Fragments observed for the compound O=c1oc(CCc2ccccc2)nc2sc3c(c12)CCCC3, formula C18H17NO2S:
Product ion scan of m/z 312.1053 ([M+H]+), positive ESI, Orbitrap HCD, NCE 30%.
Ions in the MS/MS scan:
-----
105.0695	11 = C8H9+
180.0476	100 = C9H10NOS+
294.0954	24 = C18H16NOS+
312.1060	33 = C18H18NO2S+
-----
